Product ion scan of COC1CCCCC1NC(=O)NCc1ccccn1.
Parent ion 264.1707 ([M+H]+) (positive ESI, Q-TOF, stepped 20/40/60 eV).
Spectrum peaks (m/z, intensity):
strong (>30%): 92.0505 [C6H6N+] 135.0563 [C7H7N2O+] 109.0767 [C6H9N2+]
medium (5-30%): 130.1236 [C7H16NO+] 98.0972 [C6H12N+] 81.0714 [C6H9+]
weak (<5%): 264.1718 [C14H22N3O2+] 113.0969 [C7H13O+]
